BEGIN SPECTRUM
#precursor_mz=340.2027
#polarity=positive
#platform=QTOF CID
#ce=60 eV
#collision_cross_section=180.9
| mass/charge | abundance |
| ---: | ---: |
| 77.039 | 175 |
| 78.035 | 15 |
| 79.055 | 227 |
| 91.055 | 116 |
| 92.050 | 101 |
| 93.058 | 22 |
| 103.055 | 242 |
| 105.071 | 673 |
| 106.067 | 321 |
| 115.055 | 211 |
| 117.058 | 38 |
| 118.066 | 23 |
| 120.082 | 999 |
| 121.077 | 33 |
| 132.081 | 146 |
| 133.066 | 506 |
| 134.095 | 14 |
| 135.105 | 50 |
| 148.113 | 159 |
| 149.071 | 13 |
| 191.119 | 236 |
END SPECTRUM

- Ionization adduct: [M+H]+
- What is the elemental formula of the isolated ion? C20H26N3O2+
- Which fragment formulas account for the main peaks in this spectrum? 133.066 C9H9O+; 120.082 C8H10N+; 105.071 C8H9+
- Diagnostic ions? 91.055 = benzyl/tropylium, 77.039 = phenyl
- Which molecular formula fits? C20H25N3O2
- Predicted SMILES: CC(C)C(CNC(=O)NC1c2ccccc2CC1O)c1cccnc1
